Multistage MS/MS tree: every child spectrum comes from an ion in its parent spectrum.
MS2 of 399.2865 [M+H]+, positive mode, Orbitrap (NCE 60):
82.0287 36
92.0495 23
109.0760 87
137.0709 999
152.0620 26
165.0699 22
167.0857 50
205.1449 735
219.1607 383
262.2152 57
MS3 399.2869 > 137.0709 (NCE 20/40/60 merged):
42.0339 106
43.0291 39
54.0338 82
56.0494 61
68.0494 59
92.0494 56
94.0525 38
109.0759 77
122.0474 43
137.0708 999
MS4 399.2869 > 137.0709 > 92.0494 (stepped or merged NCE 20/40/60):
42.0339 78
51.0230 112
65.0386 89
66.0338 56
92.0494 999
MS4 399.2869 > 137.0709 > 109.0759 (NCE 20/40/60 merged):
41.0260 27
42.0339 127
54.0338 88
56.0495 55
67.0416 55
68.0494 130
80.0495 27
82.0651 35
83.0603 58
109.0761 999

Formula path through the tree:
C22H35N6O+ -(C15H26N4)-> C7H9N2O+ -(CH3NO)-> C6H6N+
C22H35N6O+ -(C15H26N4)-> C7H9N2O+ -(CO)-> C6H9N2+
- What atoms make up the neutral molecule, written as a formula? C22H34N6O
- Write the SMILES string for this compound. CCc1nn(C)cc1C(=O)N(Cc1cc(C)nc(N2CCCCC2)n1)CC(C)C
